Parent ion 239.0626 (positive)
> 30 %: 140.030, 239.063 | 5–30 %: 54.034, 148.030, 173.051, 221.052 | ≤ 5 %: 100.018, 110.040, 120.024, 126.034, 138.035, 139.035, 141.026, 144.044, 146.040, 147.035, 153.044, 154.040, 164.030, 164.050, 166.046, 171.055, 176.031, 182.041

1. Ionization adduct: [M+H]+
2. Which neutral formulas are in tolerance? C11H8F2N2O2 (-0.3 ppm), C16H11Cl (+1.7 ppm), C12H12FO2P (-2.4 ppm), C13H12ClFO (-3.1 ppm), C8H15ClN2O2S (+4.4 ppm); 9 CHNOPSFCl formulas within 5 ppm
3. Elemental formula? C11H8F2N2O2
4. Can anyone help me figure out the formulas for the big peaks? 221.052 C11H7F2N2O+, 173.051 C10H6FN2+
5. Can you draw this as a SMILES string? Cc1cn(-c2c(F)cccc2F)nc1C(=O)O
6. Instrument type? Orbitrap ID-X
7. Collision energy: NCE 20/60 merged
